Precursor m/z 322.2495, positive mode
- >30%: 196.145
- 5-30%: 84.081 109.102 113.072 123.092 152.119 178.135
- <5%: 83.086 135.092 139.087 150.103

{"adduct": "[M+H]+", "formula": "C18H31N3O2", "fragments": "196.145 C10H18N3O+; 152.119 C8H14N3+; 113.072 C5H9N2O+; 109.102 C8H13+; 84.081 C5H10N+", "diagnostic_ions": "84.081 = tetrahydropyridinium (piperidine type)", "smiles": "CCC(CC(=O)N1CCC(c2ccnn2CCO)CC1)C(C)C", "instrument": "Bruker timsTOF Pro 2", "collision_energy": "40 eV", "ccs": "191.4"}
